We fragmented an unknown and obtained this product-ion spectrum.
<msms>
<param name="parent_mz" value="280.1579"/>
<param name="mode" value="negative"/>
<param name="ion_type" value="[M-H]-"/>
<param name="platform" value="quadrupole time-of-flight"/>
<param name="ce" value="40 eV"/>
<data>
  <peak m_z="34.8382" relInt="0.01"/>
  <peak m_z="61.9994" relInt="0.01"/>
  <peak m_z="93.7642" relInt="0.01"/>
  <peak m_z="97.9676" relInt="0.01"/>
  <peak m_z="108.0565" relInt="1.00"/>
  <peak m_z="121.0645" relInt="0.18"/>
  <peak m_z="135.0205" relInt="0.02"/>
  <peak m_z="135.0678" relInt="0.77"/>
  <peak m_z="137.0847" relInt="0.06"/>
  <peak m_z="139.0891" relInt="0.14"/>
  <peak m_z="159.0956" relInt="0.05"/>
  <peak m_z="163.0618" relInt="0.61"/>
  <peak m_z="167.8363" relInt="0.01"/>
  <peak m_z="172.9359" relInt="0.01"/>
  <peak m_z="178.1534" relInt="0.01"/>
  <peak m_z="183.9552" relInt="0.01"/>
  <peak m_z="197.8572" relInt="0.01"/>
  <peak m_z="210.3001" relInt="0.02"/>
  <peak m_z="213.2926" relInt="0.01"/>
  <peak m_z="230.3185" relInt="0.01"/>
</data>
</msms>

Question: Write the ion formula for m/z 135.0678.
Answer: C6H7N4-
Question: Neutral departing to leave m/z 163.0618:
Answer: C6H12FN
Question: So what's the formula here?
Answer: C13H20FN5O
Question: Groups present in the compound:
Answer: urea, piperidine
Question: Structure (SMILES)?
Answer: CC1(F)CCCN(C(=O)NCc2nc(C3CC3)n[nH]2)C1
Question: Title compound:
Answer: N-[(3-cyclopropyl-1H-1,2,4-triazol-5-yl)methyl]-3-fluoro-3-methylpiperidine-1-carboxamide
